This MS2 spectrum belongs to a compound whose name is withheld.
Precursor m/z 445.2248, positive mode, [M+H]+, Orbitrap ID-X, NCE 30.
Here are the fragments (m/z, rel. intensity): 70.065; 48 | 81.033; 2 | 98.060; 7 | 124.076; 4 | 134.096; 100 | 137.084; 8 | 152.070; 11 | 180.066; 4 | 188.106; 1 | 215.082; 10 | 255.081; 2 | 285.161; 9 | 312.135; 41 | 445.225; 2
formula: C26H28N4O3
smiles: c1(C)ccc(-c2noc(C3CCCN3C(=O)C3CC(=O)N(c4ccc(C)c(C)c4)C3)n2)cc1
name: 1-(3,4-DIMETHYLPHENYL)-4-{2-[3-(4-METHYLPHENYL)-1,2,4-OXADIAZOL-5-YL]PYRROLIDINE-1-CARBONYL}PYRROLIDIN-2-ONE
